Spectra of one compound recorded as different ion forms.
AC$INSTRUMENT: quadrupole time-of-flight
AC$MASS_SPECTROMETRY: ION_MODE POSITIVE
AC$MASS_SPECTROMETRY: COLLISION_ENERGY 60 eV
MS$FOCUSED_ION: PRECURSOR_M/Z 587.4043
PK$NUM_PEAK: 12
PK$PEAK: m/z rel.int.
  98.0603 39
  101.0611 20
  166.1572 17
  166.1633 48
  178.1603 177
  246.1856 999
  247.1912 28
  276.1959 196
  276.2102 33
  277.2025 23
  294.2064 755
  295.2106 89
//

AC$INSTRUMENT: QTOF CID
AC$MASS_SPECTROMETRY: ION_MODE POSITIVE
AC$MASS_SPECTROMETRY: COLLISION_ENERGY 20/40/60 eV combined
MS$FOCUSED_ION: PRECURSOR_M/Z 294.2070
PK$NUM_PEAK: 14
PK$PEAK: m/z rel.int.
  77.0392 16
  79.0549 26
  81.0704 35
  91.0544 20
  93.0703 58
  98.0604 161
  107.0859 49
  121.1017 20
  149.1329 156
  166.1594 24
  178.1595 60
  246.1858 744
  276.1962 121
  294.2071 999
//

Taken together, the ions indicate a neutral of 293.1985 from 587.4043 as [2M+H]+; 293.1997 from 294.2070 as [M+H]+.
FORMULA	C17H27NO3
FRAGMENTS	from the [M+H]+ precursor, 276.1962 C17H26NO2+, 246.1858 C16H24NO+, 178.1595 C12H20N+, 149.1329 C11H17+, 98.0604 C5H8NO+
SMILES	O=C(NCC1C2CC3CC(C2)CC1C3)C1(O)CCOCC1
